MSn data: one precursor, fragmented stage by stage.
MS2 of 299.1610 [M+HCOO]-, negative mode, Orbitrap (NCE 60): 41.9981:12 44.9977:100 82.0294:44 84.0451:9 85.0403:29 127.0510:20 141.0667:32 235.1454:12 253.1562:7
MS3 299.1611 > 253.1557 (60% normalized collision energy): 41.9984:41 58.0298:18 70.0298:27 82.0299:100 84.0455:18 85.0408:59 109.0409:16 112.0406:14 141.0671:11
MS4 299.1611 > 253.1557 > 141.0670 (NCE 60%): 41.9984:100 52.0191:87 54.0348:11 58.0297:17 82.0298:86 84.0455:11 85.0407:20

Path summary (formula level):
C14H23N2O5- -(CH2O2)-> C13H21N2O3- -(C7H12O)-> C6H9N2O2-
formula	C13H22N2O3
smiles	CC1CCCC(O)(CNC(=O)C2CCC(=O)N2)C1
